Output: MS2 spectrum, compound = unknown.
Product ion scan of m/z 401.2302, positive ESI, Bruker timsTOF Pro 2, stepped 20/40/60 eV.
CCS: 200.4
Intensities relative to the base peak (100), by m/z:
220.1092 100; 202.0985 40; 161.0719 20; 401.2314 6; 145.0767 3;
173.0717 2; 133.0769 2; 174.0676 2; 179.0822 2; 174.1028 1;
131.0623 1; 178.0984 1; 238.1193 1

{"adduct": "[M+H]+", "formula": "C20H28N6O3", "smiles": "CC(=O)NCC1CCn2ncc(C(=O)NC(c3nc(C4CC4)no3)C(C)C)c2C1"}
